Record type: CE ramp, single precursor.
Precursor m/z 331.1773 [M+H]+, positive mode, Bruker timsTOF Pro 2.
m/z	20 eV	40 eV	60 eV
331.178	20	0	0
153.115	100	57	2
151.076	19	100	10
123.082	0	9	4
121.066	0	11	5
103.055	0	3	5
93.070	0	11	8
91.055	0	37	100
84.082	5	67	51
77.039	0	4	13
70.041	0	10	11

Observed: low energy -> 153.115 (C7H13N4+) base peak; high energy -> 91.055 (C7H7+) base peak.
Q: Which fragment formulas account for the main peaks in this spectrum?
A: 153.115 C7H13N4+; 151.076 C9H11O2+; 121.066 C8H9O+; 93.070 C7H9+; 91.055 C7H7+; 84.082 C5H10N+; 77.039 C6H5+; 70.041 C2H4N3+
Q: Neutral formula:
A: C17H22N4O3
Q: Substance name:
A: 2-(2,6-dimethoxyphenyl)-1-[2-(1H-1,2,4-triazol-3-yl)piperidin-1-yl]ethan-1-one
Q: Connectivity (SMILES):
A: COc1cccc(OC)c1CC(=O)N1CCCCC1c1nc[nH]n1
